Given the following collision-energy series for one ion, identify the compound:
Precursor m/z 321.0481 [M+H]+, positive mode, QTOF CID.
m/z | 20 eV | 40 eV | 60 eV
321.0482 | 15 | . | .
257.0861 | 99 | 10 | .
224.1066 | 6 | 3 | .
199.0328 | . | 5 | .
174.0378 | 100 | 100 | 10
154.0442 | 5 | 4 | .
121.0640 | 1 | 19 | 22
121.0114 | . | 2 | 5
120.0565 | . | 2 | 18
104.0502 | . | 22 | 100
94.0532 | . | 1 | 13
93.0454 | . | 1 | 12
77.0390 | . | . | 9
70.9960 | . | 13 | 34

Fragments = 174.0378 C10H8NS+
Formula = C13H12N4O2S2
Smiles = O=S(=O)(Cc1csc(-c2ccccc2)n1)c1nncn1C
